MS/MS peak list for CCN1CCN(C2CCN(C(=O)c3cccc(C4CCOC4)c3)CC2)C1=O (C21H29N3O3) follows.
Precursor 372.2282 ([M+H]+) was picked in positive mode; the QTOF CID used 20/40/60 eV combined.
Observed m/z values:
372.2293,51 C21H30N3O3+|258.1497,5 C16H20NO2+|175.0759,100 C11H11O2+|147.0811,5 C10H11O+|129.0698,2 C10H9+|128.0626,3 C10H8+|119.0497,19 C8H7O+|115.0549,2 C9H7+|91.0550,16 C7H7+
